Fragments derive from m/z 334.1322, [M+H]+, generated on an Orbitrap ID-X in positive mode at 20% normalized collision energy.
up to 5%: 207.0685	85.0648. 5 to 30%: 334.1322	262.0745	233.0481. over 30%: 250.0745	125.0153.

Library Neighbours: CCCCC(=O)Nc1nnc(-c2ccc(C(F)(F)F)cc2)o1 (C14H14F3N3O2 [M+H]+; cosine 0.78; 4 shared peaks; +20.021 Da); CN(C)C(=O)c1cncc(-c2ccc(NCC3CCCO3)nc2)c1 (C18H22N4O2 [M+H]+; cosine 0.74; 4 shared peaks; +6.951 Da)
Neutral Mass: 333.1244
Candidate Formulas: C12H23ClF3N3S (-1.2 ppm), C13H21FN3O4P (-1.3 ppm), C17H20ClN3O2 (+1.6 ppm), C14H24Cl2F3N (+3.4 ppm), C9H24ClN5O4S (+3.5 ppm); 26 CHNOPSFCl formulas within 5 ppm
Formula: C17H20ClN3O2
Fragments: 262.0745 C13H13ClN3O+, 250.0745 C12H13ClN3O+, 125.0153 C7H6Cl+
Groups: amide; benzene ring; pyrazole; aryl chloride
Smiles: Cc1cc(C(=O)NCc2ccccc2Cl)n(C2CCOCC2)n1
